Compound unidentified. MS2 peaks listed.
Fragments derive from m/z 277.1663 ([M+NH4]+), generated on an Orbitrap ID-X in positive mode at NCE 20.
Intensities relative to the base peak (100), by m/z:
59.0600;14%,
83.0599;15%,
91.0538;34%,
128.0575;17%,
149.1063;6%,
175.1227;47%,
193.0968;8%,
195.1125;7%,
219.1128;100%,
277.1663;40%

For [M+NH4]+ the neutral molecule weighs 277.1663 - 18.0338 = 259.1325.
5 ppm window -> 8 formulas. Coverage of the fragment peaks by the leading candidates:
C7H17N9S -1.1 ppm, 71%
C14H17N3O2 +1.5 ppm, 98%
C9H20F3N3S -2.0 ppm, 46%
C11H18FN3O3 -2.9 ppm, 59%
C12H22NO3P -4.8 ppm, 19%
Checked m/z 175.1227 again - fits C11H15N2+ under C14H17N3O2, nothing fits under C7H17N9S.
Best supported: C14H17N3O2, mass error +1.5 ppm, RDBE 8.
Fragment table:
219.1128 C12H15N2O2+, loss of C2H6N2
193.0968 C10H13N2O2+, loss of C4H8N2
175.1227 C11H15N2+, loss of C3H6N2O2
128.0575 C5H8N2O2+, loss of C9H13N2
91.0538 C7H7+, loss of C7H14N4O2; benzyl/tropylium
83.0599 C4H7N2+, loss of C10H14N2O2
59.0600 C2H7N2+, loss of C12H14N2O2
Substructure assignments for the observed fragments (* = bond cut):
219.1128 *C1CNCCN1C(=O)OCc1ccccc1
193.0968 *NCCN(*)C(=O)OCc1ccccc1
128.0575 *OC(=O)N1CCNCC1*
91.0538 *Cc1ccccc1
The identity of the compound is N#CCC1CNCCN1C(=O)OCc1ccccc1, formula C14H17N3O2.
